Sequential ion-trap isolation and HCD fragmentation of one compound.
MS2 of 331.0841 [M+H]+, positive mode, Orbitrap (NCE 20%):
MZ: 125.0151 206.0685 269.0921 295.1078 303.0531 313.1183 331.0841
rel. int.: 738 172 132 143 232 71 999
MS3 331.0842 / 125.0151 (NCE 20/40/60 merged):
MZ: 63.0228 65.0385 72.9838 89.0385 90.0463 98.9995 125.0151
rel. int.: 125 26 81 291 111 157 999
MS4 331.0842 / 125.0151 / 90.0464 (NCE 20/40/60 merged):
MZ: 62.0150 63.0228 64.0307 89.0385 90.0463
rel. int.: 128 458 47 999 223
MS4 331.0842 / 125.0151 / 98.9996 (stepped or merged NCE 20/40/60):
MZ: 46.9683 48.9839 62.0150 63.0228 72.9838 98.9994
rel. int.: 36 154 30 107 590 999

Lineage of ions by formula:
C17H16ClN2O3+, minus C10H10N2O3 gives C7H6Cl+, minus Cl gives C7H6+
C17H16ClN2O3+, minus C10H10N2O3 gives C7H6Cl+, minus C2H2 gives C5H4Cl+
Formula	C17H15ClN2O3
Smiles	CCOC(=O)c1cn2cccc(OCc3ccc(Cl)cc3)c2n1
Name	ethyl 8-[(4-chlorobenzyl)oxy]imidazo[1,2-a]pyridine-2-carboxylate
